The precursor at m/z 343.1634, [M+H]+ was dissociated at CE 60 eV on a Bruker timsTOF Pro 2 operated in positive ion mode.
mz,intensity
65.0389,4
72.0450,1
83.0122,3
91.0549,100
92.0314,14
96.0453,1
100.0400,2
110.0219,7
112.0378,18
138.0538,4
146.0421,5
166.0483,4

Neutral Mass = 342.1555
Formula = C17H21F3N2O2
Smiles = CC(CCc1ccccc1)NC(=O)C1CC(=O)N(CC(F)(F)F)C1
